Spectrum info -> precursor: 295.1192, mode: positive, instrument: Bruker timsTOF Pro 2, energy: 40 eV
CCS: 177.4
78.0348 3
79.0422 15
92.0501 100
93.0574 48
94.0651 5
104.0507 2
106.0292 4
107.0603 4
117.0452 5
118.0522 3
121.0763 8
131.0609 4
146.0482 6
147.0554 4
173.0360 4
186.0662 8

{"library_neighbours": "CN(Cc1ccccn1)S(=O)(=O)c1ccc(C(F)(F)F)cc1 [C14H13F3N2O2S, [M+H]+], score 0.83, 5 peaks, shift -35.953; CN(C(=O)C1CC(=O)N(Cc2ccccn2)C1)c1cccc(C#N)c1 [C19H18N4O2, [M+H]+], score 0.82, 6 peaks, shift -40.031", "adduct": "[M+H]+", "formula": "C16H14N4O2", "fragments": "186.0662 C10H8N3O+, 121.0763 C7H9N2+, 93.0574 C6H7N+, 92.0501 C6H6N+, 79.0422 C5H5N+", "smiles": "O=C(c1cc(-c2cccnc2)on1)N(C)Cc1cccnc1"}
